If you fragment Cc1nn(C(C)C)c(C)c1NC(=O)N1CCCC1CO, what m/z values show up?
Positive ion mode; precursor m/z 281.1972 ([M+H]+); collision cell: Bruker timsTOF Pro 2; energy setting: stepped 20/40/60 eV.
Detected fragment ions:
m/e:
281.1976,239.1506,180.1143,138.0673,121.0406,102.0923,95.0614,84.0820
Height:
50.8,5.6,100.0,95.6,4.1,19.7,5.8,3.9
Ion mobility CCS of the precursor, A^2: 171.2
